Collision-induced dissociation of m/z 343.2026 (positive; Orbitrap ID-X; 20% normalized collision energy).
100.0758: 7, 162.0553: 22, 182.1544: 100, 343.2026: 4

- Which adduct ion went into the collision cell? [M+H]+
- Exact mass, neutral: 342.1943
- Candidate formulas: C14H32Cl2N4O (0.0 ppm), C17H33ClF2S (-1.8 ppm), C12H28ClFN6O2 (+2.0 ppm), C11H28FN6O3P (+2.5 ppm), C20H26N2O3 (+2.9 ppm); 20 CHNOPSFCl formulas within 5 ppm
- Which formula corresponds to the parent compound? C20H26N2O3
- Which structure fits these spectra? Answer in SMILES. c1cc2cc(OCCCC(=O)N(C)C3CCCCC3)ccc2[nH]c1=O
- Proper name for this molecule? cilostamide
